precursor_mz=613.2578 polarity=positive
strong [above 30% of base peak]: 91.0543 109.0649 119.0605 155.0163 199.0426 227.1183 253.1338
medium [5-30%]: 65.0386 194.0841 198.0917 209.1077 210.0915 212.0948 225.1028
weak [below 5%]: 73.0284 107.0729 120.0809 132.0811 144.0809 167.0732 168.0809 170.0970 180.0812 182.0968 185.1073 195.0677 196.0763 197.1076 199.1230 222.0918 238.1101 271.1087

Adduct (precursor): [M+H]+. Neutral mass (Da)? 612.2505. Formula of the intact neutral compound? C32H40N2O8S. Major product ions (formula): 253.1338 C16H17N2O+; 227.1183 C14H15N2O+; 199.0426 C9H11O3S+; 155.0163 C7H7O2S+; 91.0543 C7H7+. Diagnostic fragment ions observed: 91.0543 = benzyl/tropylium. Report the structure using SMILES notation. O(CCOCCOc1ccc(C=Cc2ccc(N(C)C(=O)OC(C)(C)C)cc2)cn1)CCOS(=O)(=O)c1ccc(C)cc1. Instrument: Orbitrap ID-X. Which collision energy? NCE 60%.
